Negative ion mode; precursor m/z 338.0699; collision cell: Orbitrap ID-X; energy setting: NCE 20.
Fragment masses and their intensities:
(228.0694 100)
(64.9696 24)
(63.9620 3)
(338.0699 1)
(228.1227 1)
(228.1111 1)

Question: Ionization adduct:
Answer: [M-H]-
Question: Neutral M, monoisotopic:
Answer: 339.0777
Question: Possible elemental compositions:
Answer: C13H19F2NO3S2 (-0.8 ppm), C15H17NO6S (-1.4 ppm), C13H15Cl2N7 (+1.7 ppm), C12H19Cl2F4NO (-2.4 ppm); 39 CHNOPSFCl formulas within 5 ppm
Question: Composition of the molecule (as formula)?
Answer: C15H17NO6S
Question: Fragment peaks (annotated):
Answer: 228.0694 C10H14NO3S-; 64.9696 HO2S-
Question: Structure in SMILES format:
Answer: CCN(Cc1ccc(OC)cc1)S(=O)(=O)c1cc(C(=O)O)co1
